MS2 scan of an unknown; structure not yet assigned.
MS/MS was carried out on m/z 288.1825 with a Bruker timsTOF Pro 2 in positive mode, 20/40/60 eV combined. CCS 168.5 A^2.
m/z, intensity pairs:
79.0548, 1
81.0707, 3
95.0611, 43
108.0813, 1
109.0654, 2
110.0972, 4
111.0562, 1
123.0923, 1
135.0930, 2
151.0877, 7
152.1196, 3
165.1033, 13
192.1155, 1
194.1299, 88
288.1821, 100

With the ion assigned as [M+H]+, the free molecule has mass 288.1825 - 1.0073 = 287.1752.
10 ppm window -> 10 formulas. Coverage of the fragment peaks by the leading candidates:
C12H22FN5O2 -1.8 ppm, 100%
C15H21N5O +2.1 ppm, 100%
C13H26N3O2P -3.6 ppm, 100%
C14H25NO5 +6.8 ppm, 60%
C12H25N5OS -9.6 ppm, 99%
Tied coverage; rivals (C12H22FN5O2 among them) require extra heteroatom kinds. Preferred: C15H21N5O, +2.1 ppm, RDBE 8.
Taking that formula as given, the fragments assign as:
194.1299 C10H16N3O+, loss of C5H6N2
165.1033 C9H13N2O+, loss of C6H9N3
151.0877 C8H11N2O+, loss of C7H11N3
110.0972 C7H12N+, loss of C8H10N4O
95.0611 C5H7N2+, loss of C10H15N3O
Substructure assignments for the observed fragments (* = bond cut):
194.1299 *N1CC2CCCC2(c2nnc(C)o2)C1
151.0877 *C1CCCC1(*)c1nnc(C)o1
110.0972 *N1CC2CCCC2(*)C1
95.0611 *Cc1n[nH]cc1C
Candidate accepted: Cc1nnc(C23CCCC2CN(Cc2n[nH]cc2C)C3)o1, C15H21N5O.
